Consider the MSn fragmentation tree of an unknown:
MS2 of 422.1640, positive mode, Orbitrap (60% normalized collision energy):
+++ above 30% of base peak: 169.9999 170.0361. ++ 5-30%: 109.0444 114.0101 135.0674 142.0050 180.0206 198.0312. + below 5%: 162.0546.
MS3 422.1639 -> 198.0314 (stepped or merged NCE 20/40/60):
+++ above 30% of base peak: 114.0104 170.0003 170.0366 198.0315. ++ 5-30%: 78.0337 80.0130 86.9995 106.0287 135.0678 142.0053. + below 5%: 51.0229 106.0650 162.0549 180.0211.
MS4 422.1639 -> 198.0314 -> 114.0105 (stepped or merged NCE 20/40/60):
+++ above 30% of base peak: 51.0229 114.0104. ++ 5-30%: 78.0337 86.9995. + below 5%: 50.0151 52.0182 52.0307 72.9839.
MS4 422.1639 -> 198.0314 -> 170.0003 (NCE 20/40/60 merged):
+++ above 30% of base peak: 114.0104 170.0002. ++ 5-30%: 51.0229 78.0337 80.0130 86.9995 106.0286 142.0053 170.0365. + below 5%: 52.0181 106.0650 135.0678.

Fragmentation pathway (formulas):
C21H26ClFN3O3+ -(C12H17FN2O)-> C9H9ClNO2+ -(C4H4O2)-> C5H5ClN+
C21H26ClFN3O3+ -(C12H17FN2O)-> C9H9ClNO2+ -(C2H4)-> C7H5ClNO2+
1. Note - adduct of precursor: [M+H]+
2. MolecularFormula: C21H25ClFN3O3
3. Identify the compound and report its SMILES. CCOc1cc(N)c(Cl)cc1C(=O)NCC1CN(Cc2ccc(F)cc2)CCO1
4. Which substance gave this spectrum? Mosapride
